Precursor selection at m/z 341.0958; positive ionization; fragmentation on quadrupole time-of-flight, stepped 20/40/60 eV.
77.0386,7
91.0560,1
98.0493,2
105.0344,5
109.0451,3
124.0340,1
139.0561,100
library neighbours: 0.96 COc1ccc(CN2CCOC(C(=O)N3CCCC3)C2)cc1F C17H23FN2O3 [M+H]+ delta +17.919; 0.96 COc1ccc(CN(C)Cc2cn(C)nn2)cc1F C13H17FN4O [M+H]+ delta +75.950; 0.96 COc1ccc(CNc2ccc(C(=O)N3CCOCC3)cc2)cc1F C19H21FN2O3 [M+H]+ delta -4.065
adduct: [M+H]+
formula: C15H17FN2O4S
fragments: 139.0561 C8H8FO+, 77.0386 C6H5+
groups: amide, methoxy, benzene ring, aryl fluoride
smiles: COc1ccc(CS(=O)C(C)C(=O)Nc2cc(C)no2)cc1F
